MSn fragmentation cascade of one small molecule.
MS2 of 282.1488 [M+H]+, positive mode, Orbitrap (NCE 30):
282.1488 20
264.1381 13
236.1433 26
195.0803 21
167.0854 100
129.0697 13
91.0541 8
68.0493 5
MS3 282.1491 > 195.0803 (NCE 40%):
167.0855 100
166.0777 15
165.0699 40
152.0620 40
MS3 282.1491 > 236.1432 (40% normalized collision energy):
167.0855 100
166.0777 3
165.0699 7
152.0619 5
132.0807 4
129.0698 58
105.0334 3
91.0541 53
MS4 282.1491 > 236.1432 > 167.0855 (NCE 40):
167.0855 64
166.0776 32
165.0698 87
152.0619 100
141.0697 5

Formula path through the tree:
C18H20NO2+ -(C4H9NO)-> C14H11O+
C18H20NO2+ -(CH2O2)-> C17H18N+ -(C4H7N)-> C13H11+
{"formula": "C18H19NO2", "smiles": "O=C(O)C(c1ccccc1)(c1ccccc1)C1CCNC1"}
